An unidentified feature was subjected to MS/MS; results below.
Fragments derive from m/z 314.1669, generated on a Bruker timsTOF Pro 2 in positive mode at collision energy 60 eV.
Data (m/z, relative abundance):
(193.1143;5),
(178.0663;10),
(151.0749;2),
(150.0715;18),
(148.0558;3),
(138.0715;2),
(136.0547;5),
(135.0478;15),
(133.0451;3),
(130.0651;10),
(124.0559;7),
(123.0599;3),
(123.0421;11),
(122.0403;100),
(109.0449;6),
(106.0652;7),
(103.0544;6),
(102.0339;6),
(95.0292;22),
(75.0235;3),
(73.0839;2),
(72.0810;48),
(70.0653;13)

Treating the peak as [M+H]+ leaves a neutral of 314.1669 - 1.0073 = 313.1596 Da.
27 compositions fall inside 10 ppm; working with C18H20FN3O (+1.9 ppm; RDBE 10).
Sub-formulas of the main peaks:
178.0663 C10H9FNO+, loss of C8H12N2
150.0715 C9H9FN+, loss of C9H12N2O
135.0478 C8H6FN+, loss of C10H15N2O
130.0651 C9H8N+, loss of C9H13FN2O
124.0559 C7H7FN+, loss of C11H14N2O
122.0403 C7H5FN+, loss of C11H16N2O
95.0292 C6H4F+, loss of C12H17N3O
72.0810 C4H10N+, loss of C14H11FN2O
70.0653 C4H8N+, loss of C14H13FN2O; pyrrolinium (proline/pyrrolidine immonium)
Here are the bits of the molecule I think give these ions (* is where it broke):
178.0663 *C1CCN(c2ccccc2F)C1=O
135.0478 *CCN(*)c1ccccc1F
124.0559 *CN(*)c1ccccc1F
122.0403 *CN(*)c1ccccc1F
Formula C18H20FN3O - structure O=C1C(N(C)CCc2ccccn2)CCN1c1ccccc1F.
